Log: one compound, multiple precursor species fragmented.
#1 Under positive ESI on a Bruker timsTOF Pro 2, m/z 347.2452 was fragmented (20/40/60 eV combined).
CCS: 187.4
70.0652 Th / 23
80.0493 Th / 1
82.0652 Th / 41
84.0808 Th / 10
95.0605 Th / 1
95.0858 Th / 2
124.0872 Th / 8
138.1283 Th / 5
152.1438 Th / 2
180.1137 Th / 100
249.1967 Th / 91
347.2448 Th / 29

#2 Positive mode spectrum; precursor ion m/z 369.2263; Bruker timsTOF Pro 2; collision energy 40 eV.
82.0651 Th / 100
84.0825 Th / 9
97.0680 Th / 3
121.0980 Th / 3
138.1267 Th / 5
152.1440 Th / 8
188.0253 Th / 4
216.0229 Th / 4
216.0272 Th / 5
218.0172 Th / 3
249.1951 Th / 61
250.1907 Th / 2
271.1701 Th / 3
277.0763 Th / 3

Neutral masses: 346.2379 from 347.2452 as [M+H]+; 346.2371 from 369.2263 as [M+Na]+.
{"formula": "C19H30N4O2", "fragments": "from the [M+Na]+ precursor, 249.1951 C15H25N2O+, 152.1440 C10H18N+, 138.1267 C9H16N+, 84.0825 C5H10N+, 82.0651 C5H8N+", "smiles": "CCc1nc(C2CCCN2CC(=O)N2CCCC3CCCCC32)no1", "name": "1-(decahydroquinolin-1-yl)-2-[2-(5-ethyl-1,2,4-oxadiazol-3-yl)pyrrolidin-1-yl]ethan-1-one"}
